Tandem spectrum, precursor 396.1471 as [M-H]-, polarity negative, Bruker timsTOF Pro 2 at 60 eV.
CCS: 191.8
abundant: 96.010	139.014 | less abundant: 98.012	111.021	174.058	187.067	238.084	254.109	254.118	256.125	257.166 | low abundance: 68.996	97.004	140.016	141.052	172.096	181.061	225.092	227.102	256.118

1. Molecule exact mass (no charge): 397.1550
2. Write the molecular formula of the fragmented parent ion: C20H19FN5O3-
3. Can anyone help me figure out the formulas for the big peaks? 256.125 C15H15FN3-, 254.109 C15H13FN3-, 187.067 C11H8FN2-, 139.014 C5H3N2O3-, 96.010 C4H2NO2-
4. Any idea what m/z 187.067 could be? C11H8FN2-
5. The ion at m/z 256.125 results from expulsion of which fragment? C5H4N2O3
6. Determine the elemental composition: C20H20FN5O3
7. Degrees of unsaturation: 13
8. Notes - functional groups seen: amide, imide, urea, benzene ring, piperidine, pyrimidine, aryl fluoride
9. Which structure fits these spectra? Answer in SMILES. O=C1CC(C(=O)N2CCC(c3nccc(-c4ccc(F)cc4)n3)CC2)NC(=O)N1
10. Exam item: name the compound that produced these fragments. (6S)-6-{4-[4-(4-fluorophenyl)pyrimidin-2-yl]piperidine-1-carbonyl}-1,3-diazinane-2,4-dione
